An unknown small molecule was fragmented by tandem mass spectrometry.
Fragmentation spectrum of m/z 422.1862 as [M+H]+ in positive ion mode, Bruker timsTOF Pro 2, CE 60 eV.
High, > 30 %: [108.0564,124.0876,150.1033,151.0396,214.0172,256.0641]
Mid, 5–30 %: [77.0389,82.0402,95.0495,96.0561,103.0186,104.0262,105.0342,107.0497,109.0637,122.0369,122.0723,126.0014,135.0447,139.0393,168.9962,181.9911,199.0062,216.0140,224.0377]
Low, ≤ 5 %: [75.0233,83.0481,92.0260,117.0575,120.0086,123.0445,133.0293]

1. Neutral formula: C19H27N5O4S
2. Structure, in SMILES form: n12c(nnc1C(C)NC(=O)c1ccc(OC)c(S(=O)(=O)NC(C)C)c1)CCCC2
